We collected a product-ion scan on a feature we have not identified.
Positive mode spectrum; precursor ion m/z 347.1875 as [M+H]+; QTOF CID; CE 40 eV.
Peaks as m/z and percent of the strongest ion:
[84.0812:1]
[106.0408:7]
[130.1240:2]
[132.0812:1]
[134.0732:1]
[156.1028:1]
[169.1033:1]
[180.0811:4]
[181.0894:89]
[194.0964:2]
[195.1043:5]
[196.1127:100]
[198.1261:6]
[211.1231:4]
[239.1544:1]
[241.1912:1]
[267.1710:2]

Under [M+H]+, neutral M equals 347.1875 - 1.0073 = 346.1802 Da.
43 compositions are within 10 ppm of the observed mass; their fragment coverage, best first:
C13H26N6O3S +4.4 ppm, 97%
C18H23FN4O2 -0.8 ppm, 95%
C21H22N4O +2.5 ppm, 94%
Candidates C21H22N4O and C13H26N6O3S explain the spectrum equally; C21H22N4O is correct (+2.5 ppm, RDBE 13).
Breaking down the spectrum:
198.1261 C14H16N+, loss of C7H7N3O
196.1127 C14H14N+, loss of C7H9N3O
195.1043 C14H13N+, loss of C7H10N3O
181.0894 C13H11N+, loss of C8H12N3O
106.0408 C5H4N3+, loss of C16H19NO
Identified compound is N-[(3,5-dimethylphenyl)(pyridin-3-yl)methyl]-N-ethylpyrazine-2-carboxamide; C21H22N4O; CCN(C(=O)c1cnccn1)C(c1cccnc1)c1cc(C)cc(C)c1
Note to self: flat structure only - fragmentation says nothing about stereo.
